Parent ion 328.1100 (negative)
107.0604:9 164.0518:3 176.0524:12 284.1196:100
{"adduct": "[M-H]-", "candidate_formulas": "C17H16FN3O3 (-0.9 ppm), C10H21FN3O6P (+6.3 ppm), C11H18F3N3O5 (-7.8 ppm), C11H23NO8S (+8.6 ppm), C12H22ClF2N3OS (+9.9 ppm); 57 CHNOPSFCl formulas within 10 ppm", "formula": "C17H16FN3O3", "precursor_ion": "C17H15FN3O3-", "fragments": "284.1196 C16H15FN3O-, 176.0524 C10H7FNO-, 107.0604 C6H7N2-", "smiles": "C1c2cc(C(=O)O)c(F)cc2CCN1C(=O)c1cnc(C)nc1C", "instrument": "Bruker timsTOF Pro 2", "collision_energy": "20 eV", "ccs": "205.7"}
